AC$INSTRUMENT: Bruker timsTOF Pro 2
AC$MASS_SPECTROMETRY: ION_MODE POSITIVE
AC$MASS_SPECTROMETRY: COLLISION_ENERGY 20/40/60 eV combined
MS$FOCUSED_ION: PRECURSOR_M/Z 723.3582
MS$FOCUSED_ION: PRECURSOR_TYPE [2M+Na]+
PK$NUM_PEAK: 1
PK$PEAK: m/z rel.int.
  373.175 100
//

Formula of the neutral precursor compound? C19H22N6O
Which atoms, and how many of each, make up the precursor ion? C38H44N12NaO2+
Formula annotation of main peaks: 373.175 C19H22N6NaO+
Calculate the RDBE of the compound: 12
